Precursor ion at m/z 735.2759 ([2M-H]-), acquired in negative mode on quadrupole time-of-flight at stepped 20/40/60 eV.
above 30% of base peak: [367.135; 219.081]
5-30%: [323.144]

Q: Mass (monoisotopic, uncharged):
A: 368.1406
Q: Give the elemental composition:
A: C17H24N2O5S
Q: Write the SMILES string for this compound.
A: O1CCN(C)C2CN(S(=O)(=O)c3cc(C(=O)O)c(C)cc3C)CCC12
